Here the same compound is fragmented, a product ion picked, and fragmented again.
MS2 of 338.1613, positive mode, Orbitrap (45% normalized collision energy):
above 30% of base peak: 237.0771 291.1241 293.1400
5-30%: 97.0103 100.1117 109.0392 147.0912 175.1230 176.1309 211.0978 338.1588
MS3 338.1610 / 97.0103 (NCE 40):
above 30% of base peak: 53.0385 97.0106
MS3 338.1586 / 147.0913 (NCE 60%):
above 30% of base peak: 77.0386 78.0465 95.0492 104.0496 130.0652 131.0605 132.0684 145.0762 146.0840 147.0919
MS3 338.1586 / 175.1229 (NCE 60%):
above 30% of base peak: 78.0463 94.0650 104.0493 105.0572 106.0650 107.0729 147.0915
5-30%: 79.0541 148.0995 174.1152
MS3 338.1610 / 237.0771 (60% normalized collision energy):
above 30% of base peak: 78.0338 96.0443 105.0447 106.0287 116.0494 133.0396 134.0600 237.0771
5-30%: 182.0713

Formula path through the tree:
C18H20N5O2+, minus C5H11NO gives C13H9N4O+
Adduct	[M+H]+
Formula	C18H19N5O2
Smiles	NC1(C(=O)Nc2ccc3nc(-c4ccccn4)[nH]c3c2)CCOCC1
